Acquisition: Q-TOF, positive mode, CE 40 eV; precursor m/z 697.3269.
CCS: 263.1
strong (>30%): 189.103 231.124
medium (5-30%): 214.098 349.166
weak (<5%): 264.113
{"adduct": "[2M+H]+", "formula": "C20H20N4O2", "fragments": "349.166 C20H21N4O2+; 231.124 C12H15N4O+; 189.103 C11H13N2O+", "smiles": "O=C(Nc1ccc(NCc2noc(Cc3ccccc3)n2)cc1)C1CC1"}
